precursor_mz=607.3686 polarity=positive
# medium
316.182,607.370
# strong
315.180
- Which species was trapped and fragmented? [2M+Na]+
- Monoisotopic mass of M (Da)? 292.1899
- Which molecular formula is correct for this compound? C15H24N4O2
- Instrument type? Bruker timsTOF Pro 2
- Which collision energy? 20 eV
- Collision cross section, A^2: 254.4
